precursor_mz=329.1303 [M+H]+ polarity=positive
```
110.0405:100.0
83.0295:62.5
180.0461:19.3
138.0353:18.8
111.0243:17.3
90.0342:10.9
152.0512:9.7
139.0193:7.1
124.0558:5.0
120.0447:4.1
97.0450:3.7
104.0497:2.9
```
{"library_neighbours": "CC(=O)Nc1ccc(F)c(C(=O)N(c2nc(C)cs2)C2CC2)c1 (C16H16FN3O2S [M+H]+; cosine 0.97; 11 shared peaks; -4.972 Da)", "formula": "C18H17FN2O3", "precursor_ion": "C18H18FN2O3+", "smiles": "CC(=O)Nc1ccc(F)c(C(=O)N2c3ccccc3OCC2C)c1", "instrument": "Bruker timsTOF Pro 2", "collision_energy": "60 eV", "ccs": "172.7"}
